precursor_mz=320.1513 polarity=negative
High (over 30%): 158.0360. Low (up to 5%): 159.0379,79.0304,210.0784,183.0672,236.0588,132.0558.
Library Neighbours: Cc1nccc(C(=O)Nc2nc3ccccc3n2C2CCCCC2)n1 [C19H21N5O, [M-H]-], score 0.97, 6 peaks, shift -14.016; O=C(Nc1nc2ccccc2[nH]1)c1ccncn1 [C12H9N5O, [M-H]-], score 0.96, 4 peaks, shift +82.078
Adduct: [M-H]-
Formula: C18H19N5O
Precursor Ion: C18H18N5O-
Fragments: 158.0360 C8H4N3O-
Groups: amide, benzene ring, imidazole, pyrimidine
Smiles: O=C(Nc1nc2ccccc2n1C1CCCCC1)c1ccncn1
Instrument: Bruker timsTOF Pro 2
Collision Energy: 60 eV
Ccs: 180.5
